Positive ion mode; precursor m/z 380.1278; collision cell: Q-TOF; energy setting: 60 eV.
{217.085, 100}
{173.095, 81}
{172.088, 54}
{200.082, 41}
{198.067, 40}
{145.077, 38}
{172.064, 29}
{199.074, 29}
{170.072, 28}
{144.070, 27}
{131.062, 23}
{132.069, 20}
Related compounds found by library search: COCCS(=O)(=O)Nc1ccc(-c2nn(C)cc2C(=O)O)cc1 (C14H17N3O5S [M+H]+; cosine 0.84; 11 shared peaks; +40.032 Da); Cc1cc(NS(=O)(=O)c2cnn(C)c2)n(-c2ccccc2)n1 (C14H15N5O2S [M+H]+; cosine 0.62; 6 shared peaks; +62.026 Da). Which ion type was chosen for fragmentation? [M+H]+. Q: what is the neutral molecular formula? C17H21N3O5S. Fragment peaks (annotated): 200.082 C11H10N3O+, 198.067 C11H8N3O+, 172.088 C10H10N3+, 170.072 C10H8N3+, 145.077 C9H9N2+. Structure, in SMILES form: Cn1cc(C(=O)O)c(-c2ccc(NS(=O)(=O)CC3CCCCO3)cc2)n1.
